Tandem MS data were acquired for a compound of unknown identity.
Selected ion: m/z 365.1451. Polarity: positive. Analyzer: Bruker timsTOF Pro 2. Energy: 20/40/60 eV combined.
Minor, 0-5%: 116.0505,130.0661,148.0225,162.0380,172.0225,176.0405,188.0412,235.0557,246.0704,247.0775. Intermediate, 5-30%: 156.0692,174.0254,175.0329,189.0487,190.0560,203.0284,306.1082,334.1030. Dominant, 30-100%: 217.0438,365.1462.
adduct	[M+H]+
formula	C17H21FN4O2S
name	2-[N-(3-fluoropropyl)-1-{3-[2-(methylsulfanyl)-1H-imidazol-1-yl]phenyl}formamido]-N-methylacetamide
smiles	c1ccc(C(=O)N(CCCF)CC(=O)NC)cc1-n1ccnc1SC
